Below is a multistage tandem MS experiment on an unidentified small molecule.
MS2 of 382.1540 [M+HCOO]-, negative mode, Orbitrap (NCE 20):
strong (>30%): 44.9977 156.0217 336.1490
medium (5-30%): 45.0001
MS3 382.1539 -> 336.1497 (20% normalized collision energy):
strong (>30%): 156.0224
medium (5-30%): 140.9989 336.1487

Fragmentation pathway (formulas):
C18H25ClN3O4- -(CH2O2)-> C17H23ClN3O2-
Question: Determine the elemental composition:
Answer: C17H24ClN3O2
Question: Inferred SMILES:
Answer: COc1ccc(Cl)cc1NC(=O)NC1CC2CCCC(C1)N2C
